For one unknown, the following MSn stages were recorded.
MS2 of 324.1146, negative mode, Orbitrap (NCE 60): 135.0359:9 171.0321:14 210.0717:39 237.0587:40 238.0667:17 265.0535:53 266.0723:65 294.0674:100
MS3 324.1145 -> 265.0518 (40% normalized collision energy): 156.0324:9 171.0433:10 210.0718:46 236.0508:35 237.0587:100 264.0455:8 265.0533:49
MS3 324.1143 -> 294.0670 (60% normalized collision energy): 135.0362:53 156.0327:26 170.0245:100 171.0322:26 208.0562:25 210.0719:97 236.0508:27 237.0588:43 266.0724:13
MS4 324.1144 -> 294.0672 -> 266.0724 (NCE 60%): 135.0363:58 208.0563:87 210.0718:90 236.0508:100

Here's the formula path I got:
C18H15FN3O2- -(C2H6)-> C16H9FN3O2- -(CO)-> C15H9FN3O-
{"adduct": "[M-H]-", "formula": "C18H16FN3O2", "smiles": "COc1cc2c(cc1OC)-c1[nH]nc(Nc3cccc(F)c3)c1C2"}
